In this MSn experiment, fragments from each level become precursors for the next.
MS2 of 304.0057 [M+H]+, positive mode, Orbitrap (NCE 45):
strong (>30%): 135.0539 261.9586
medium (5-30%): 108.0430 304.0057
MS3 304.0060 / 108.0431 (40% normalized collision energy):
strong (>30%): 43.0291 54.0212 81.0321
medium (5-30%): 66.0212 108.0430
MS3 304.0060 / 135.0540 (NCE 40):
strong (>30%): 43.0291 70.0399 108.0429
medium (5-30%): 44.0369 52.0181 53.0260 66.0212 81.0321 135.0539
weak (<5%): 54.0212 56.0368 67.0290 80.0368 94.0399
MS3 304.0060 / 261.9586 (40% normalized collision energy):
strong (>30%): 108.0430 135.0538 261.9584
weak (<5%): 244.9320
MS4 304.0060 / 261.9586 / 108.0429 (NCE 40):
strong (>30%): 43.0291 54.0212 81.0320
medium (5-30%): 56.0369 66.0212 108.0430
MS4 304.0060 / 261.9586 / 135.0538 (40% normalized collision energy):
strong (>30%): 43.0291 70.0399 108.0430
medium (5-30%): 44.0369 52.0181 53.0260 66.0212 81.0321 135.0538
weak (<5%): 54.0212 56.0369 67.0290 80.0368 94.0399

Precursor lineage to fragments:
C8H11IN5+, minus C3H6I gives C5H5N5+
C8H11IN5+, minus C3H6 gives C5H5IN5+, minus I gives C5H5N5+
Formula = C8H10IN5
Smiles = CC(C)n1nc(I)c2c(N)ncnc21
Name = 3-iodo-1-isopropyl-1H-pyrazolo[3,4-d]pyrimidin-4-amine
